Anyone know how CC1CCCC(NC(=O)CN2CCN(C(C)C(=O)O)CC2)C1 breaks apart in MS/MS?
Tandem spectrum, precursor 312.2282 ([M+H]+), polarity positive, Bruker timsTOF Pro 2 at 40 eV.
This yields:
84.081:9[C5H10N+] 97.077:5[C5H9N2+] 98.084:100[C5H10N2+] 112.100:4[C6H12N2+] 125.108:11[C7H13N2+] 127.124:9[C7H15N2+] 171.114:44[C8H15N2O2+] 266.223:7[C15H28N3O+]
